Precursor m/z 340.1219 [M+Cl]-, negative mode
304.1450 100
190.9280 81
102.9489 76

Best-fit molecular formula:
C19H19N3O
Identify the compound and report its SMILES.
O=C(Cc1ccc2ccccc2c1)Nc1cc(C2CCC2)[nH]n1
Putative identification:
CDK5 inhibitor 20-223
MS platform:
Orbitrap ID-X
CE:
NCE 15/20/60 merged
